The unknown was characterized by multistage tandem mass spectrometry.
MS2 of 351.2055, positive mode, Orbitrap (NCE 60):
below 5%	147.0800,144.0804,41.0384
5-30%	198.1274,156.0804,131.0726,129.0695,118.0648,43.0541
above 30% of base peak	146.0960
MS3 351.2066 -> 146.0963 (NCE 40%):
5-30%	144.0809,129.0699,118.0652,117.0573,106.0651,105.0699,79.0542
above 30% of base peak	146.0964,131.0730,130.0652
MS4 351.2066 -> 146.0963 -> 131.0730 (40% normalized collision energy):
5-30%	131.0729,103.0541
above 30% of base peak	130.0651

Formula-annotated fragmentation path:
C22H27N2O2+ -(C12H15NO2)-> C10H12N+ -(CH3)-> C9H9N+
Q: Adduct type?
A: [M+H]+
Q: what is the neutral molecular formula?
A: C22H26N2O2
Q: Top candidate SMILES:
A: c12ccccc1C(N(C(C)=O)c1ccccc1)CC(C)N2C(=O)C(C)C
Q: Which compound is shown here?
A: N-[2-methyl-1-(2-methylpropanoyl)-3,4-dihydro-2H-quinolin-4-yl]-N-phenylacetamide
